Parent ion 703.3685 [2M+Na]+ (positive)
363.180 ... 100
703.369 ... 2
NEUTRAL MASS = 340.1899
FORMULA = C19H24N4O2
FRAGMENTS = 363.180 C19H24N4NaO2+
INSTRUMENT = Bruker timsTOF Pro 2
COLLISION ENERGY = 20/40/60 eV combined
CCS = 261.4
